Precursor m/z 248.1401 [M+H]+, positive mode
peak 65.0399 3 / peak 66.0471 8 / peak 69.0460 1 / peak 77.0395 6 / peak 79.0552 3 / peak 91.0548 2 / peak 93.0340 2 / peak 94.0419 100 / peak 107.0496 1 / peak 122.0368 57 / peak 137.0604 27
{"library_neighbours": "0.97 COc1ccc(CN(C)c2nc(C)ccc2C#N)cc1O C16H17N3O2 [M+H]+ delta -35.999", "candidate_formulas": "C10H18FN3O3 (-1.6 ppm), C13H17N3O2 (+3.0 ppm), C11H22NO3P (-3.7 ppm), C8H18ClN7 (+6.5 ppm), C8H17F4N3O (+8.3 ppm); 6 CHNOPSFCl formulas within 10 ppm", "formula": "C13H17N3O2", "smiles": "c1(O)cc(CNCCn2ccnc2)ccc1OC", "instrument": "Bruker timsTOF Pro 2", "collision_energy": "60 eV", "ccs": "151.4"}
